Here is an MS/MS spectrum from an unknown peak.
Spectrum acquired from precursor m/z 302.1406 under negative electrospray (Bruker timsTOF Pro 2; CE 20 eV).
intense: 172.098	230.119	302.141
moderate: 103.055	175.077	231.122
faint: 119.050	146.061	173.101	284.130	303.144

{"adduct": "[M-H]-", "formula": "C17H21NO4", "smiles": "C1(CN(CCC(=O)O)C(=O)C2Cc3ccccc32)CCCO1", "name": "3-(1-{bicyclo[4.2.0]octa-1,3,5-trien-7-yl}-N-[(oxolan-2-yl)methyl]formamido)propanoic acid"}
